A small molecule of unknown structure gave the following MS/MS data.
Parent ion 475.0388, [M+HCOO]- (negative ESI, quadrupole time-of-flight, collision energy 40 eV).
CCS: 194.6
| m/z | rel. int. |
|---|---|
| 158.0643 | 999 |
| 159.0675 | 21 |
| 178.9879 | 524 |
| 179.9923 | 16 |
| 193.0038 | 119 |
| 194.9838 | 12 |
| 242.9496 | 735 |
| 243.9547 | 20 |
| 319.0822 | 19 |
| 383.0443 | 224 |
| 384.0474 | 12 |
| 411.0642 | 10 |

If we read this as [M+HCOO]-, the neutral should be 475.0388 - 44.9982 = 430.0406 Da.
Mass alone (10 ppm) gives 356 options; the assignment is C15H18ClF3N2O3S2, error +1.5 ppm, RDBE 6.
Proposed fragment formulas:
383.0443 C14H15ClF3N2O3S-, loss of C2H4O2S
242.9496 C7H3ClF3O2S-, loss of C9H16N2O3S
178.9879 C7H3ClF3-, loss of C9H16N2O5S2
158.0643 C7H12NOS-, loss of C9H7ClF3NO4S
Structure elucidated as CC(C)(C)NC(=O)C1CSCN1S(=O)(=O)c1ccc(Cl)c(C(F)(F)F)c1; its formula is C15H18ClF3N2O3S2.
